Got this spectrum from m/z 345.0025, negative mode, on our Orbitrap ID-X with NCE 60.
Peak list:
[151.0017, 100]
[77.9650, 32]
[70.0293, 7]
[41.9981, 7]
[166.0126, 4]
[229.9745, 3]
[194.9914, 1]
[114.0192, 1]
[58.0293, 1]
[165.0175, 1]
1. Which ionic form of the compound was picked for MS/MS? [M-H]-
2. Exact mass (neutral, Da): 346.0093
3. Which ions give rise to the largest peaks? 151.0017 C8H4FS-; 77.9650 NO2S-; 70.0293 C3H4NO-
4. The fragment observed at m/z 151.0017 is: C8H4FS-
5. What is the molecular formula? C12H11FN2O5S2
6. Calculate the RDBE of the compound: 8
7. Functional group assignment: carboxylic acid, amide, sulfonamide, benzene ring, thiophene, aryl fluoride
8. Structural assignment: NC(=O)CC(NS(=O)(=O)c1cc2cc(F)ccc2s1)C(=O)O
9. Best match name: (2S)-3-carbamoyl-2-(5-fluoro-1-benzothiophene-2-sulfonamido)propanoic acid
